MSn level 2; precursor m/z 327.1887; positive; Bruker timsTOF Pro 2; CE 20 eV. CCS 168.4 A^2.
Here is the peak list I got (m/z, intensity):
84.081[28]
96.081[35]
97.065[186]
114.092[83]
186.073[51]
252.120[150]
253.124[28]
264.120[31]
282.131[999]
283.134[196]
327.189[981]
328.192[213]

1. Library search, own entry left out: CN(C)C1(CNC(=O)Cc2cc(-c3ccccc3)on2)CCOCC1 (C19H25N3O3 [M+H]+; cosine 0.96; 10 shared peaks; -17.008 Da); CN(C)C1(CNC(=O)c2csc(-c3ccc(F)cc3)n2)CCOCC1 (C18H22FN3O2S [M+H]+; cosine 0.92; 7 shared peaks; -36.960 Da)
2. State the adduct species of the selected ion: [M+H]+
3. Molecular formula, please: C17H24F2N2O2
4. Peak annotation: 282.131 C15H18F2NO2+, 252.120 C14H16F2NO+, 186.073 C9H10F2NO+, 114.092 C6H12NO+, 97.065 C6H9O+
5. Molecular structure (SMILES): C1COCCC1(CNC(=O)CCc1cccc(F)c1F)N(C)C
